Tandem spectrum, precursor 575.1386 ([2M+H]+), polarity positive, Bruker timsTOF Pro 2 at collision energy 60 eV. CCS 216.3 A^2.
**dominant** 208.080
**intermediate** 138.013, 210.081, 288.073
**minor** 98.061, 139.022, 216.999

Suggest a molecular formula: C12H17NO3S2
Calculated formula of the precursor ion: C24H35N2O6S4+
Which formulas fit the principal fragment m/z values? 288.073 C12H18NO3S2+, 216.999 C8H9O3S2+, 208.080 C11H14NOS+, 138.013 C7H6OS+
Compound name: 1-[4-(methanesulfonylmethyl)-5-methylthiophene-2-carbonyl]pyrrolidine
Compound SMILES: s1c(C(=O)N2CCCC2)cc(CS(C)(=O)=O)c1C
